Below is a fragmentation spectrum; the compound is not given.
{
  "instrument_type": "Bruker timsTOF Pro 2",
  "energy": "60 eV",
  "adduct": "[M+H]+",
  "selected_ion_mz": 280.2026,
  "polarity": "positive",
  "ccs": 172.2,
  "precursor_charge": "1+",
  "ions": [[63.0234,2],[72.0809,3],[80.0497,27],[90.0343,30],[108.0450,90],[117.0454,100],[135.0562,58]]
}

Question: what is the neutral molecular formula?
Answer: C15H25N3O2
Question: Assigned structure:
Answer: Cc1cc(O)nc(C(=O)NC(CC(C)C)CN(C)C)c1
